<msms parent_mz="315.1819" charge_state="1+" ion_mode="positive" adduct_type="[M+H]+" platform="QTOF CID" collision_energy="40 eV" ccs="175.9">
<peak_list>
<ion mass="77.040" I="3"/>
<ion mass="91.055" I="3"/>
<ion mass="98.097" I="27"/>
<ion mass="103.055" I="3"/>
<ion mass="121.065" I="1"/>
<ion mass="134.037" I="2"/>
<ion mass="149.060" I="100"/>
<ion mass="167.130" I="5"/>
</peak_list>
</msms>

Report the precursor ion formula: C17H23N4O2+. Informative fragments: 91.055 = benzyl/tropylium; 77.040 = phenyl. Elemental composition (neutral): C17H22N4O2. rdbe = 9. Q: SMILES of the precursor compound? CCc1ccc(C(=O)N2CCC(Cn3cncn3)CC2)c(O)c1.
